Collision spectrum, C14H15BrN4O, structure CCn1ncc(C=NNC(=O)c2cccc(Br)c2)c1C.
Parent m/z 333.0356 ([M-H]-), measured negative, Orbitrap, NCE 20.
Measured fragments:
41.9979 27 CNO-
78.9182 99 Br-
106.0405 76 C5H4N3-
109.0765 29 C6H9N2-
177.0776 37 C8H9N4O-
197.9553 118 C7H5BrNO-
287.9776 24 C12H7BrN3O-
333.0356 999 C14H14BrN4O-
